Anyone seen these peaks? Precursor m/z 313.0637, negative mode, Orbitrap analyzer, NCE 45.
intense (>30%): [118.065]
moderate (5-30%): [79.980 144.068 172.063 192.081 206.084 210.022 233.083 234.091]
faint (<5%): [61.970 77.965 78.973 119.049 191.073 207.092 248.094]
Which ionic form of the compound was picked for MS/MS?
[M-H]-
Neutral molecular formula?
C16H14N2O3S
Identify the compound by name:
Valdecoxib
SMILES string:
Cc1onc(-c2ccccc2)c1-c1ccc(S(N)(=O)=O)cc1
